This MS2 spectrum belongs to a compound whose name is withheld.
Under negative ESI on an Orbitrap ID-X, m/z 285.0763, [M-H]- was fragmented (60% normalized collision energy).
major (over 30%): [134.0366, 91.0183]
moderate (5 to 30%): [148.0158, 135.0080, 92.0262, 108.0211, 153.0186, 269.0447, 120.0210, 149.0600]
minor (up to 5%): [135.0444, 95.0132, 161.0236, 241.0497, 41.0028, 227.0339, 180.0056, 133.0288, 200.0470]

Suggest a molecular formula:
C16H14O5
Putative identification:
Homobutein
What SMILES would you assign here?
COc1cc(C=CC(=O)c2ccc(O)cc2O)ccc1O
